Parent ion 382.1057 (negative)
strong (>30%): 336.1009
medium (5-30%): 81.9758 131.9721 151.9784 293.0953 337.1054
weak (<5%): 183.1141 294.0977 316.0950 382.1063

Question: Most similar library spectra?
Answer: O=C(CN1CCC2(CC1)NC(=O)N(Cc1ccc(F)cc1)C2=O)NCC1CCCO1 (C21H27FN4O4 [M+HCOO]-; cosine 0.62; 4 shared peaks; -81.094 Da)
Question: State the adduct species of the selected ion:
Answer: [M+HCOO]-
Question: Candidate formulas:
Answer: C13H18F3N3O2S (+0.9 ppm), C18H15F4NO (-4.4 ppm), C10H19N5O6S (+5.6 ppm), C14H17FN5O2P (-8.6 ppm); 69 CHNOPSFCl formulas within 10 ppm
Question: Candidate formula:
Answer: C13H18F3N3O2S
Question: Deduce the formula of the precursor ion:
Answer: C14H19F3N3O4S-
Question: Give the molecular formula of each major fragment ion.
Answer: 336.1009 C13H17F3N3O2S-, 151.9784 C4HF3NS-, 131.9721 C4F2NS-, 81.9758 C3NS-
Question: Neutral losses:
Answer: CH2O2 (formic acid from the adduct) to 336.1009
Question: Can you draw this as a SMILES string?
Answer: CC1(C)CC(NC(=O)NCc2nc(C(F)(F)F)cs2)CCO1
Question: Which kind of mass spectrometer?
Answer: Bruker timsTOF Pro 2
Question: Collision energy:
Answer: 20/40/60 eV combined
Question: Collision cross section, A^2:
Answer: 190.4
